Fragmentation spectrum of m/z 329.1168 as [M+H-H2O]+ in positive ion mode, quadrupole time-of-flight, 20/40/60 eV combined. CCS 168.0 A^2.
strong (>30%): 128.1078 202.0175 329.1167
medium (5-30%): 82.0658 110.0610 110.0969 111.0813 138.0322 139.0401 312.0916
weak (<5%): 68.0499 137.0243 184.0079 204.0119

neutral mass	346.1199
candidate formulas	C14H22N2O6S (+0.7 ppm), C10H19ClN10S (-0.7 ppm), C13H17F3N6S (+3.9 ppm); 88 CHNOPSFCl formulas within 10 ppm
formula	C14H22N2O6S
fragments	202.0175 C7H8NO4S+; 139.0401 C7H7O3+; 128.1078 C7H14NO+; 111.0813 C7H11O+; 110.0610 C6H8NO+
rdbe	5
smiles	Cc1oc(C)c(S(N)(=O)=O)c1C(=O)NCCC1(O)CCCOC1
